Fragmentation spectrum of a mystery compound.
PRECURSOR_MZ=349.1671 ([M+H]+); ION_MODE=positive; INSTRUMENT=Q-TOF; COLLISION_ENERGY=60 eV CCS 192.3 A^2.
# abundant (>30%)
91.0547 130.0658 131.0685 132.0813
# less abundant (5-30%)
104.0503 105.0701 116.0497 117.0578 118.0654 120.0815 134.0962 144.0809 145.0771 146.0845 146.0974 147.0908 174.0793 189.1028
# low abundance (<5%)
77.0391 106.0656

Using [M+H]+, the arithmetic 349.1671 - 1.0073 gives 348.1598 Da for M.
Neutral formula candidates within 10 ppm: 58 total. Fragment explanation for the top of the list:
C17H21FN4O3 +0.2 ppm, 98%
C20H20N4O2 +3.4 ppm, 98%
C10H18F2N10O2 +4.6 ppm, 98%
C17H24N4O2S -6.2 ppm, 98%
Equal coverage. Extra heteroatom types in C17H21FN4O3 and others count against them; C20H20N4O2 stands (+3.4 ppm, RDBE 13).
Product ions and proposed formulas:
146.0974 C10H12N+, loss of C10H9N3O2
146.0845 C9H10N2+, loss of C11H11N2O2
144.0809 C10H10N+, loss of C10H11N3O2
132.0813 C9H10N+, loss of C11H11N3O2
130.0658 C9H8N+, loss of C11H13N3O2
120.0815 C8H10N+, loss of C12H11N3O2
118.0654 C8H8N+, loss of C12H13N3O2
117.0578 C8H7N+, loss of C12H14N3O2
91.0547 C7H7+, loss of C13H14N4O2; benzyl/tropylium
So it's CN1CCN(C(=O)C(=O)Nc2ccc(CC#N)cc2)Cc2ccccc21, which fits C20H20N4O2.
